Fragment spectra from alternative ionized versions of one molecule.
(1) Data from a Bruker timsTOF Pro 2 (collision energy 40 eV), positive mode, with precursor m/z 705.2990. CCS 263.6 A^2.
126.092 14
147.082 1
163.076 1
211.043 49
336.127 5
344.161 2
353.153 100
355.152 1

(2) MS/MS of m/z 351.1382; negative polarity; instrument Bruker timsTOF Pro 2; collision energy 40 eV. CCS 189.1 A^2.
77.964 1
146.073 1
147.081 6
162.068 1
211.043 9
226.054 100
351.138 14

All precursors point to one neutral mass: 352.1459 from 705.2990 as [2M+H]+, 352.1455 from 351.1382 as [M-H]-.
Based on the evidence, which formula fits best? C17H24N2O4S. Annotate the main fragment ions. from the [2M+H]+ precursor, 353.153 C17H25N2O4S+; 336.127 C17H22NO4S+; 211.043 C10H11O3S+; 126.092 C7H12NO+. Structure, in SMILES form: CC1(C)Cc2cc(S(=O)(=O)NC3CCC(=O)NC3(C)C)ccc2O1. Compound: N-(2,2-dimethyl-6-oxopiperidin-3-yl)-2,2-dimethyl-2,3-dihydro-1-benzofuran-5-sulfonamide.
